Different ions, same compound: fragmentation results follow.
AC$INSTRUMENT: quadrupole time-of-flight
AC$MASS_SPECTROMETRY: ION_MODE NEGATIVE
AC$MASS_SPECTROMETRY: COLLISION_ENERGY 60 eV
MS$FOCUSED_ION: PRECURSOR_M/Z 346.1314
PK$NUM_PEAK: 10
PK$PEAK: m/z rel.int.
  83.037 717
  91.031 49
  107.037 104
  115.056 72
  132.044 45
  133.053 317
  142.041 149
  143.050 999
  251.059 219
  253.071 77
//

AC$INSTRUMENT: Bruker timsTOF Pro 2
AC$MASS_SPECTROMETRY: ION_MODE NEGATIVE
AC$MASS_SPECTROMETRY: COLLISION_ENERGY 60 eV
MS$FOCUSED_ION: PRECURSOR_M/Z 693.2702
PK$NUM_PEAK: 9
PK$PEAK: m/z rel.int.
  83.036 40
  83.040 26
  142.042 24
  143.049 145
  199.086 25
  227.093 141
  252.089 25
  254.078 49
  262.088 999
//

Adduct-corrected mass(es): 347.1387 from 346.1314 as [M-H]-, 347.1387 from 693.2702 as [2M-H]-.
Best-fit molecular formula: C19H17N5O2. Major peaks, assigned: from the [2M-H]- precursor, 262.088 C17H12NO2-; 227.093 C12H11N4O-; 143.049 C10H7O-; 83.036 C2H3N4-. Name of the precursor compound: 7-(3-hydroxyphenyl)-5-methyl-N-phenyl-4H,7H-[1,2,4]triazolo[1,5-a]pyrimidine-6-carboxamide. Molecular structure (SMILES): CC1=C(C(=O)Nc2ccccc2)C(c2cccc(O)c2)n2ncnc2N1.
